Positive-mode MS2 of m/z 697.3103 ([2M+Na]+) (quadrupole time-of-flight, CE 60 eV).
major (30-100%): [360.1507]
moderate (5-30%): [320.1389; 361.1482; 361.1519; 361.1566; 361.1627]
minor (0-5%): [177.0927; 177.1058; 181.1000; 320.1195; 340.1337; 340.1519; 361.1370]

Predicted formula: C17H21F2N3O2
Structural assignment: NC(=O)C12CCCC1CN(C(=O)NC(c1ccccc1)C(F)F)C2
